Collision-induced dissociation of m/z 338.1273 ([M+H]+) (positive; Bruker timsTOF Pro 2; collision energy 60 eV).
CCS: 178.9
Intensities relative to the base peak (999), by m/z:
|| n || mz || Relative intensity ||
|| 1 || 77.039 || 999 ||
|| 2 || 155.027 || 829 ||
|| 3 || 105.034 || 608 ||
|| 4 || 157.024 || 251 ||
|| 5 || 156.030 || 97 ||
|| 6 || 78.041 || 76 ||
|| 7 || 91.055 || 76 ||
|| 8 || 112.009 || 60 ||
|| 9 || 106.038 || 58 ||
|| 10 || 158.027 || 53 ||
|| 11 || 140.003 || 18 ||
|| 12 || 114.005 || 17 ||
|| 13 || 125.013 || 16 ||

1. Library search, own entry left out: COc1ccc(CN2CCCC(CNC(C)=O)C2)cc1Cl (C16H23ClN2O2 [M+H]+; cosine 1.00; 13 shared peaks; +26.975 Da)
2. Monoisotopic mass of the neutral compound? 337.1193
3. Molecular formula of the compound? C16H20ClN3O3
4. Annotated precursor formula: C16H21ClN3O3+
5. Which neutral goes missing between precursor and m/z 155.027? C8H13N3O2
6. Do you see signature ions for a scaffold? 91.055 = benzyl/tropylium, 77.039 = phenyl
7. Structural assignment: C1(NCc2ccc(OC)c(Cl)c2)COCC1Oc1cnn(C)c1
